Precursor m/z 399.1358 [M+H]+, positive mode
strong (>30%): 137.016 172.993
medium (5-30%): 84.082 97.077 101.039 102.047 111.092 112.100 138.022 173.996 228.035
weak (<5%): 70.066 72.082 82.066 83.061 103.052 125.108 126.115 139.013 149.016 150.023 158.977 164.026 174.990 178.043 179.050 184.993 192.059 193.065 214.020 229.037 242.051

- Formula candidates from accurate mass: C20H25F2O2PS (+1.1 ppm), C18H24Cl2N4O2 (+2.2 ppm), C17H18N8O2S (+3.0 ppm), C15H27ClF4O3S (-5.1 ppm), C13H24Cl2F4N4O (+5.5 ppm); 170 CHNOPSFCl formulas within 10 ppm
- State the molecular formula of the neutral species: C18H24Cl2N4O2
- What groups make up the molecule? methoxy, tertiary amine, benzene ring, piperazine, aryl chloride
- Putative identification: 1-[2-(3,4-dichlorophenyl)ethyl]-4-{1-[3-(methoxymethyl)-1,2,4-oxadiazol-5-yl]ethyl}piperazine
- Proposed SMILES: COCc1noc(C(C)N2CCN(CCc3ccc(Cl)c(Cl)c3)CC2)n1
- Which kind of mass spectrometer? Bruker timsTOF Pro 2
- Energy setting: 60 eV
- CCS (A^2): 189.7
